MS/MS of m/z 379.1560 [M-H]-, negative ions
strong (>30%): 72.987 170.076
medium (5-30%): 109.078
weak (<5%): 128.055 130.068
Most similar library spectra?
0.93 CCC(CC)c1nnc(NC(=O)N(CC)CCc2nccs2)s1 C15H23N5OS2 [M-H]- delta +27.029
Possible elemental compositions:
C17H30Cl2N2O3 (-0.2 ppm), C16H24N6O3S (+0.6 ppm), C16H21F5N4O (-0.7 ppm), C13H28ClF3N4OS (+2.2 ppm), C17H26F2O7 (-3.6 ppm); 99 CHNOPSFCl formulas within 10 ppm
What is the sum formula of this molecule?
C16H24N6O3S
Fragment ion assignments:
170.076 C7H12N3S-, 109.078 C6H9N2-
Inferred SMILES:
Cc1noc(C2(NC(=O)Nc3nnc(CCC(C)C)s3)CCOCC2)n1
Instrument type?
Bruker timsTOF Pro 2
Collision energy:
60 eV
Collision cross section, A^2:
200.6
